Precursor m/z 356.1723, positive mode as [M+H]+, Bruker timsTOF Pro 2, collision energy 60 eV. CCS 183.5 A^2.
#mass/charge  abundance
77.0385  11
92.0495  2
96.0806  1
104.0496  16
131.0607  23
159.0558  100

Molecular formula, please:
C18H21N5O3
Detected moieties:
amide; alcohol; pyridine; piperidine; pyrazole
Connectivity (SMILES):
Cc1ccn2ncc(C(=O)N3CCCC(O)(Cc4nc(C)no4)C3)c2c1
